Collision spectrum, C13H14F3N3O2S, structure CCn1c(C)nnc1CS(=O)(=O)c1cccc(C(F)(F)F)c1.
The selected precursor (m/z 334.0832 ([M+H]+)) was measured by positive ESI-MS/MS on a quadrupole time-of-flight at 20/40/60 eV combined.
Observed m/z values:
97.063 <21%>  124.087 <19%>[C6H10N3+]  125.095 <52%>  141.095 <7%>  149.016 <21%>  190.031 <3%>  205.007 <21%>  334.085 <100%>[C13H15F3N3O2S+]
Collision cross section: 170.6
